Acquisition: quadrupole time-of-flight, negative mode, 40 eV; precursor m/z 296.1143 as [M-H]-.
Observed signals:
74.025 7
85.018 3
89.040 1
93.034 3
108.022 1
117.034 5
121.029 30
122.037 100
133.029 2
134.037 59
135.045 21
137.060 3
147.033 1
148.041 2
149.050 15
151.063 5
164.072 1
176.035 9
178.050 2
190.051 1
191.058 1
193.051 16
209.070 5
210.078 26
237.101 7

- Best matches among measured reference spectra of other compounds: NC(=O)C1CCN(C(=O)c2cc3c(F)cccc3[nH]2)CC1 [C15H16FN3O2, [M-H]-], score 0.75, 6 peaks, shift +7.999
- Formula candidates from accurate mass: C10H15F4N5O (+1.0 ppm), C14H19NO6 (+1.1 ppm), C15H23NOS2 (-1.8 ppm), C13H14F3N5 (+4.9 ppm), C10H18F3N5S (-6.5 ppm); 24 CHNOPSFCl formulas within 10 ppm
- Chemical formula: C14H19NO6
- Which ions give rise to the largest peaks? 237.101 C12H15NO4-; 210.078 C10H12NO4-; 193.051 C10H9O4-; 176.035 C9H6NO3-; 135.045 C8H7O2-; 134.037 C8H6O2-; 122.037 C7H6O2-; 121.029 C7H5O2-
- Diagnostic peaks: 74.025 = glycinate
- In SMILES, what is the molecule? CCOCC(=O)NC(Cc1ccc(O)c(OC)c1)C(=O)O
